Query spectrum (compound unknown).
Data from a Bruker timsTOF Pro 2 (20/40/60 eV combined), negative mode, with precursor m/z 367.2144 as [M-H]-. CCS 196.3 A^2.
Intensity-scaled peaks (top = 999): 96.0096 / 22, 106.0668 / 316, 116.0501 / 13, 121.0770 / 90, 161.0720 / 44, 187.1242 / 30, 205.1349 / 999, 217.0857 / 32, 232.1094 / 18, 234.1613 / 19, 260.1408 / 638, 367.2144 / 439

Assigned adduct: [M-H]-. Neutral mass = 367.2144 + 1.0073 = 368.2217 Da.
Considering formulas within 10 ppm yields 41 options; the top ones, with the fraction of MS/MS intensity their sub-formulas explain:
C21H28N4O2 +1.2 ppm, 100%
C18H29FN4O3 -1.9 ppm, 100%
C18H32N4O2S -7.9 ppm, 100%
Fragment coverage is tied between C21H28N4O2 and C18H29FN4O3; the assignment is C21H28N4O2 (+1.2 ppm, RDBE 10).
Given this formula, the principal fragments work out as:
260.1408 C14H18N3O2-, loss of C7H9N
217.0857 C11H11N3O2-, loss of C10H16N
205.1349 C12H17N2O-, loss of C9H10N2O
187.1242 C12H15N2-, loss of C9H12N2O2
161.0720 C9H9N2O-, loss of C12H18N2O
121.0770 C7H9N2-, loss of C14H18N2O2
106.0668 C7H8N-, loss of C14H19N3O2
Product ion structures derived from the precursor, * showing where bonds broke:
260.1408 *C(=O)CN(CCC)C(=O)Cn1cnc2c1CCCC2
217.0857 *C(=O)CN(*)C(=O)Cn1cnc2c1CCCC2
205.1349 *N(CCC)CC(=O)Nc1ccccc1C
161.0720 *C(=O)Cn1cnc2c1CCCC2
Taken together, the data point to CCCN(CC(=O)Nc1ccccc1C)C(=O)Cn1cnc2c1CCCC2 (C21H28N4O2).
